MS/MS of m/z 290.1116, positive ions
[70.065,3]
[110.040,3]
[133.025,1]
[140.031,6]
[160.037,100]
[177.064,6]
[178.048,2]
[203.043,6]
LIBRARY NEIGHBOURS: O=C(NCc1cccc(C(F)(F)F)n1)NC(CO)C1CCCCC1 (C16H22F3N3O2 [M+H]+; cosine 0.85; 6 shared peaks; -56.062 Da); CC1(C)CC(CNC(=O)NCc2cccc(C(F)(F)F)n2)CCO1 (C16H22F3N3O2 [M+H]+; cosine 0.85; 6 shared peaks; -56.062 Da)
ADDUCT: [M+H]+
NEUTRAL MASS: 289.1038
FORMULA: C12H14F3N3O2
FRAGMENTS: 203.043 C8H6F3N2O+; 177.064 C7H8F3N2+; 160.037 C7H5F3N+; 140.031 C7H4F2N+; 110.040 C6H5FN+; 70.065 C4H8N+
SMILES: O=C(NCc1cccc(C(F)(F)F)n1)NC1CC1CO
INSTRUMENT: Bruker timsTOF Pro 2
COLLISION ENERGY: 40 eV
CCS: 158.2
